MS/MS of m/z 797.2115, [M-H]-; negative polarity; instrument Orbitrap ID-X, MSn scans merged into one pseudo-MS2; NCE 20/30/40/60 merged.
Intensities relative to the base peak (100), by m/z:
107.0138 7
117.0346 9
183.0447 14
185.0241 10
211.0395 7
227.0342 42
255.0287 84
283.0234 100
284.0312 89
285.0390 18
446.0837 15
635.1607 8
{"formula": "C35H42O21", "precursor_ion": "C35H41O21-", "rdbe": "15", "class": "Flavonoid glycosides", "smiles": "CC(=O)OCC1OC(Oc2c(-c3ccc(O)cc3)oc3cc(OC4OC(CO)C(O)C(O)C4O)cc(O)c3c2=O)C(OC2OC(C)C(O)C(O)C2O)C(O)C1O"}
